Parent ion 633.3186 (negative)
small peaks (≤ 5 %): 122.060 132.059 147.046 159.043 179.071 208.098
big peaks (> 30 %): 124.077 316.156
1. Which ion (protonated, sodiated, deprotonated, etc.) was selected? [2M-H]-
2. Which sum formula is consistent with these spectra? C18H23NO4
3. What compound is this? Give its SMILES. COc1ccccc1CC(CNC(=O)C1C2CCCC21)C(=O)O
4. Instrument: Bruker timsTOF Pro 2
5. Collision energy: 60 eV
6. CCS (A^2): 249.4
